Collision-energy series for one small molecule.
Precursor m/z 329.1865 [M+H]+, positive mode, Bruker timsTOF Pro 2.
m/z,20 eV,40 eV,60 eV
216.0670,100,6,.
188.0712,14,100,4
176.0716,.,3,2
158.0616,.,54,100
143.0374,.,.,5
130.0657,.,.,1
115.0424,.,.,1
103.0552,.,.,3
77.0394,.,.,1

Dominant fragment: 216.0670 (C12H10NO3+) at low energy, 158.0616 (C10H8NO+) at high energy.
Q: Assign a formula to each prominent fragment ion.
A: 216.0670 C12H10NO3+, 188.0712 C11H10NO2+, 158.0616 C10H8NO+
Q: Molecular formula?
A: C19H24N2O3
Q: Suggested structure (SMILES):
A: C1CCCCC(NC(=O)Cn2ccc3ccc(OC)cc3c2=O)C1
